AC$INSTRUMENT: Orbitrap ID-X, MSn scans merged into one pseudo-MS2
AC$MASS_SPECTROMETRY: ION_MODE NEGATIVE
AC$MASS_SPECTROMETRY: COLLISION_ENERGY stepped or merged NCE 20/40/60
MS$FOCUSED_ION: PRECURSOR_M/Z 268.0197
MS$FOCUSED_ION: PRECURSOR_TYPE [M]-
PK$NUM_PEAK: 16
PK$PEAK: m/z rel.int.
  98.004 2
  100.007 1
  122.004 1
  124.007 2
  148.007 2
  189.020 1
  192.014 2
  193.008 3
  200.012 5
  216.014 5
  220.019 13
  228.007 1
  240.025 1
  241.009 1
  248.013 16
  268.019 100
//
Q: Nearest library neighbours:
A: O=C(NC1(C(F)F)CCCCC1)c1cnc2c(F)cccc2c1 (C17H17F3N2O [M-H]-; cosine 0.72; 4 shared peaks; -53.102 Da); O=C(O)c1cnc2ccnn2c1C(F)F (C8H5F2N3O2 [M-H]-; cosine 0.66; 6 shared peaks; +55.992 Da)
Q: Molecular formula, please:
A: C13H2F2N4O
Q: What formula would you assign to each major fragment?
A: 216.014 C11H2F2N2O-
Q: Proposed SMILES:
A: N#Cc1nc2c(nc1C#N)-c1cc(F)c(F)cc1C2=O
Q: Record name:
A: NQO1 substrate
